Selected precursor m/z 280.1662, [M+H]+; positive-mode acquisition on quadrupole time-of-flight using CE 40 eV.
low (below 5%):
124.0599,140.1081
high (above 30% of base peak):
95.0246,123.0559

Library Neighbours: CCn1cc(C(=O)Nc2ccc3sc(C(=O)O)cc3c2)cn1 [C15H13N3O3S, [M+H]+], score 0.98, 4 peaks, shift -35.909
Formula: C14H21N3O3
Fragments: 140.1081 C8H14NO+, 123.0559 C6H7N2O+, 95.0246 C4H3N2O+
Groups: carboxylic acid, amide, piperidine, pyrazole
Smiles: CCn1cc(C(=O)N2CCCCC2CCC(=O)O)cn1
